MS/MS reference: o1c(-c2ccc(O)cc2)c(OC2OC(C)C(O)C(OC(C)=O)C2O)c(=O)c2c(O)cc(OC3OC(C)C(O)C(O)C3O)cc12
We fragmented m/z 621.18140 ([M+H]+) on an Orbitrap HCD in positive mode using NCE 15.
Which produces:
strong (>30%): 171.06509 189.07568
medium (5-30%): 111.04374 113.05943 129.05431 287.05563 433.11301
weak (<5%): 71.04884 85.02799 117.05442
